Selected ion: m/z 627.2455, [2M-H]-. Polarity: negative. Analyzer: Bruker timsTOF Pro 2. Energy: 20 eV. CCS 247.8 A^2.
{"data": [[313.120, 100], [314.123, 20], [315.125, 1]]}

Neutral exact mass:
314.1267
Anyone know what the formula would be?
C17H18N2O4
Rings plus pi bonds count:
10
